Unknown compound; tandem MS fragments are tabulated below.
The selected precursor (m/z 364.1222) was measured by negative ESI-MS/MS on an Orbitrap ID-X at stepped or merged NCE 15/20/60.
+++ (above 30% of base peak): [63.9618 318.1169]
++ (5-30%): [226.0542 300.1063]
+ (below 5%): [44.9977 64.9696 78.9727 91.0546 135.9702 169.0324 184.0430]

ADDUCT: [M+HCOO]-
FORMULA: C17H21NO3S
SMILES: C(NS(=O)(=O)Cc1cccc(C)c1)C(O)Cc1ccccc1
